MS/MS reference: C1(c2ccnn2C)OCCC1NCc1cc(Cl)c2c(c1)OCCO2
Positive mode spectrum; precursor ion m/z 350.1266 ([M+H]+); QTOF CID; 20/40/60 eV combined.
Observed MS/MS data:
Abundant (>30%): 183.021 [C9H8ClO2+]
Less abundant (5-30%): 350.127 [C17H21ClN3O3+],157.006 [C7H6ClO2+],95.061 [C5H7N2+],155.026 [C8H8ClO+],91.054 [C7H7+]
Low abundance (<5%): 165.010 [C9H6ClO+],113.071 [C5H9N2O+]
CCS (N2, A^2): 200.3
